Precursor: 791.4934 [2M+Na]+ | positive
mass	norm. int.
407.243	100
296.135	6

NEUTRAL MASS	384.2525
FORMULA	C22H32N4O2
INSTRUMENT	Bruker timsTOF Pro 2
COLLISION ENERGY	60 eV
CCS	285.6
